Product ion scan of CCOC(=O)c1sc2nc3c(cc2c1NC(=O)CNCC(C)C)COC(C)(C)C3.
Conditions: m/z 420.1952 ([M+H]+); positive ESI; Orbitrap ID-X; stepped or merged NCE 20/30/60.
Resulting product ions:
44.0495[2] / 57.0698[25] / 86.0963[75] / 175.0326[3] / 177.0481[3] / 203.0274[33] / 221.0380[19] / 249.0690[31] / 307.1110[100] / 374.1533[2] / 420.1955[15]
